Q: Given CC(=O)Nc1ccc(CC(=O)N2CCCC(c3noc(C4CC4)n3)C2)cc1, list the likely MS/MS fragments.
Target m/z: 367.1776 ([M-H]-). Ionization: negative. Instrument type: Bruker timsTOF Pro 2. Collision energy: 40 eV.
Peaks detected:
S [>30%]: 109.041 [C5H5N2O-] 299.050
M [5-30%]: 124.089 [C6H10N3-] 174.057 [C10H8NO2-] 192.113 299.059
W [<5%]: 240.035 240.040 256.040 257.129 [C15H17N2O2-]
CCS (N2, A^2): 186.2
